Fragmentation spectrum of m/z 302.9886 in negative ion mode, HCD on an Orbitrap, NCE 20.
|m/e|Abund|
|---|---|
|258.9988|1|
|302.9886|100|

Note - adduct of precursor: [M-H]-. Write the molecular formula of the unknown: C15H9ClO3S. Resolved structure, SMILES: O=c1oc2ccccc2c(O)c1Sc1ccc(Cl)cc1.
